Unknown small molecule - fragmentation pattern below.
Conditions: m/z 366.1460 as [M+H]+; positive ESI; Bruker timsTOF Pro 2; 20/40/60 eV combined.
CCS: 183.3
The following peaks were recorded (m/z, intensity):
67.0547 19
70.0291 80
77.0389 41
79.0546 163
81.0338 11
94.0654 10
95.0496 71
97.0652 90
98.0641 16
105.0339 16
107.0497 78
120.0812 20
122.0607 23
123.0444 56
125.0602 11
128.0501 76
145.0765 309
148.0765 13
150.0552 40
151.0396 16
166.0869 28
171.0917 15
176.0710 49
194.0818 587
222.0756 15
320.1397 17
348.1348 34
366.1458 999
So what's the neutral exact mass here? 365.1376
Molecular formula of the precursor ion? C20H20N3O4+
Peak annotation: 194.0818 C10H12NO3+; 145.0765 C9H9N2+; 97.0652 C6H9O+; 79.0546 C6H7+; 70.0291 C3H4NO+
Peak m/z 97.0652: C6H9O+
Determine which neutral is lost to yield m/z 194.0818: C10H8N2O
Which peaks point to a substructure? 77.0389 = phenyl
Which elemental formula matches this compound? C20H19N3O4
Unsaturation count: 13
Functional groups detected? amide; imide; benzene ring; pyridine
Elucidated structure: CC(C(=O)Nc1ccc2ccccc2n1)N1C(=O)C2C3CCC(O3)C2C1=O
Identify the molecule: 2-{3,5-dioxo-10-oxa-4-azatricyclo[5.2.1.0,2,6]decan-4-yl}-N-(quinolin-2-yl)propanamide
